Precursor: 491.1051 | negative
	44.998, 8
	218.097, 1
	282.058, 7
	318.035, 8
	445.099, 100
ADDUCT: [M+HCOO]-
CANDIDATE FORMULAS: C22H23ClN2O4S (+0.4 ppm), C15H22F3N2O8P (+0.7 ppm), C13H19N8O8P (+1.2 ppm), C10H24Cl2F3N8O2P (-4.5 ppm), C13H19F4N6O5P (-4.9 ppm); 167 CHNOPSFCl formulas within 5 ppm
FORMULA: C22H23ClN2O4S
FRAGMENTS: 445.099 C22H22ClN2O4S-, 318.035 C16H13ClNO2S-, 282.058 C16H12NO2S-
SMILES: C(C(=O)NCC1CCCO1)n1cc(S(=O)(=O)Cc2ccccc2Cl)c2ccccc21
INSTRUMENT: Orbitrap ID-X
COLLISION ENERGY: NCE 20
